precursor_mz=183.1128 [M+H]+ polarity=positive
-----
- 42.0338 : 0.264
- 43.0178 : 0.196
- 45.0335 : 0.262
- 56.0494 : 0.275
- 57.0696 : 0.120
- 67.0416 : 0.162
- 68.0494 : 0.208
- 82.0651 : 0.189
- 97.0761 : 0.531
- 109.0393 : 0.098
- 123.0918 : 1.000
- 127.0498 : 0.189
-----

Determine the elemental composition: C9H14N2O2. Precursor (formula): C9H15N2O2+. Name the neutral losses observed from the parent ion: C2H4O2 (acetic acid) to 123.0918. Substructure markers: 57.0696 = butyl cation. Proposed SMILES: Cc1n[nH]c(C)c1C(C)CC(=O)O. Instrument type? Orbitrap ID-X. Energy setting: 60% (normalized).
